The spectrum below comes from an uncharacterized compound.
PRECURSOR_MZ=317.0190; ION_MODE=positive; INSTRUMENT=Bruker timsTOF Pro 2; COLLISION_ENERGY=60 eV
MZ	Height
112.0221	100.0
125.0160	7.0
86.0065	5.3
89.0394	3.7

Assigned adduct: [M+H]+. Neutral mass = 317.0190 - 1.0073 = 316.0117 Da.
Accurate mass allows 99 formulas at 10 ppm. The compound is C12H13ClN2O2S2 (+3.2 ppm, 7 rings plus double bonds).
Reading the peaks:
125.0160 C7H6Cl+, loss of C5H8N2O2S2; chlorobenzyl
112.0221 C5H6NS+, loss of C7H8ClNO2S
89.0394 C7H5+, loss of C5H9ClN2O2S2
86.0065 C3H4NS+, loss of C9H10ClNO2S
Rough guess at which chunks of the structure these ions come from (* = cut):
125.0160 *c1cc(C)ccc1Cl
112.0221 *C(C)c1nccs1
89.0394 *c1ccc(C)cc1*
86.0065 *c1nccs1
Final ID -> Cc1ccc(Cl)c(S(=O)(=O)NC(C)c2nccs2)c1 | C12H13ClN2O2S2
